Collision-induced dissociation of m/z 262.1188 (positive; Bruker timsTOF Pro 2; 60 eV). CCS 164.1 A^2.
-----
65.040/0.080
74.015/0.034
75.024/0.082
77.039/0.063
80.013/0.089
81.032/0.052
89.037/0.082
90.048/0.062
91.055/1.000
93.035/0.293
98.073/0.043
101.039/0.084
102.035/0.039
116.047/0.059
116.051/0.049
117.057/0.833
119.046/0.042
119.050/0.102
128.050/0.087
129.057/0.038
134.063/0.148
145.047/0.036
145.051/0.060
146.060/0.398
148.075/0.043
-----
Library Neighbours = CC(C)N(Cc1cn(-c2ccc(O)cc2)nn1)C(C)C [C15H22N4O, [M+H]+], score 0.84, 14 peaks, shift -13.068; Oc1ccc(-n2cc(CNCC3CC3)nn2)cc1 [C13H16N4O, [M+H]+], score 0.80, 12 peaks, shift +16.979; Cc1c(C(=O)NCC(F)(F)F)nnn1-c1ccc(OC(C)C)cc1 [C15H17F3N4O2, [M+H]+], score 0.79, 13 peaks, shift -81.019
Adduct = [M+H]+
Formula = C13H15N3O3
Fragments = 119.050 C8H7O+, 101.039 C8H5+, 93.035 C6H5O+, 91.055 C7H7+, 90.048 C7H6+, 77.039 C6H5+, 75.024 C6H3+, 65.040 C5H5+
Smiles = Cc1c(C(=O)O)nnn1-c1ccc(OC(C)C)cc1
